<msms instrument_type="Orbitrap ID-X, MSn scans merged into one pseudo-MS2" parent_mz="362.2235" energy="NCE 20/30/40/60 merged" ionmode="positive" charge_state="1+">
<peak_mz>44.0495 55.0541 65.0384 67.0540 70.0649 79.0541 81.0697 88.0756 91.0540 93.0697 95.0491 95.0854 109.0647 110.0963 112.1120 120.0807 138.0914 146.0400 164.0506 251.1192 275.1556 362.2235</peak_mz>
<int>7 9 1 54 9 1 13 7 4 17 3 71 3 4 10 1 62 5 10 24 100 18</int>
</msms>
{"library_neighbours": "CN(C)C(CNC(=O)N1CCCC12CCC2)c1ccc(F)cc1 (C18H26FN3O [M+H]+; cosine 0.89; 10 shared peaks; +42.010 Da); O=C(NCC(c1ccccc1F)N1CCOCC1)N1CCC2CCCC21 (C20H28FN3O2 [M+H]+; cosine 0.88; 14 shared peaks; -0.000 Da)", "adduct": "[M+H]+", "candidate_formulas": "C20H28FN3O2 (-0.9 ppm), C15H29ClFN7 (+1.4 ppm), C22H32ClNO (-2.8 ppm), C13H25F2N9O (+3.4 ppm), C17H29F2N3O3 (-4.1 ppm); 15 CHNOPSFCl formulas within 5 ppm", "formula": "C20H28FN3O2", "fragments": "275.1556 C16H20FN2O+; 138.0914 C8H12NO+; 95.0854 C7H11+", "rdbe": "8", "smiles": "O=C(NCC(c1ccccc1F)N1CCOCC1)N1CCC(C2CC2)C1", "name": "3-cyclopropyl-N-[2-(2-fluorophenyl)-2-(morpholin-4-yl)ethyl]pyrrolidine-1-carboxamide"}
